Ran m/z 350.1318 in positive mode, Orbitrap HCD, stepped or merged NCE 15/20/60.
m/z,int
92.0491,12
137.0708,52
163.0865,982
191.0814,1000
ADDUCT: [M+H]+
FORMULA: C17H17F2N3O3
SMILES: CC(C(=O)Nc1cccc(OC(F)F)c1)n1nc2c(cc1=O)CCC2
